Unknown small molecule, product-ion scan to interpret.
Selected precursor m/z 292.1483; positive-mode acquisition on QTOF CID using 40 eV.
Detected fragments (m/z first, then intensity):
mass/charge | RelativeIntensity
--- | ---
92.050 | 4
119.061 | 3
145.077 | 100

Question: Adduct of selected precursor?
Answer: [M+H]+
Question: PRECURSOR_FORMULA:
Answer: C15H22N3OS+
Question: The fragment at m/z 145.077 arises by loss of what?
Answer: C6H13NOS
Question: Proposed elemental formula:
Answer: C15H21N3OS
Question: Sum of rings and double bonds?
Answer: 7
Question: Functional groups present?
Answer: amide, thioether, benzene ring, imidazole
Question: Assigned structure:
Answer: CC(NC(=O)CSC(C)(C)C)c1nc2ccccc2[nH]1
